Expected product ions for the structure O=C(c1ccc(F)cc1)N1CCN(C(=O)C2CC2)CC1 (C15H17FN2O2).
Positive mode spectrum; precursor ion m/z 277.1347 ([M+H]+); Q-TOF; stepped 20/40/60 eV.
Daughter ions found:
69.0334	7
74.0152	2
75.0230	6
95.0296	41
123.0246	100
209.1090	40
277.1347	7
CCS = 165.6
